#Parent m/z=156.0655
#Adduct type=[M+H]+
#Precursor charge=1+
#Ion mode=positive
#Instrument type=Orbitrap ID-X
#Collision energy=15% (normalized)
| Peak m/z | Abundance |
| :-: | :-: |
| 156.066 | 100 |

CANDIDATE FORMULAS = C7H9NO3 (-0.1 ppm), C5H11F2NS (+1.3 ppm)
FORMULA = C7H9NO3
SMILES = CCc1nc(C(=O)O)c(C)o1
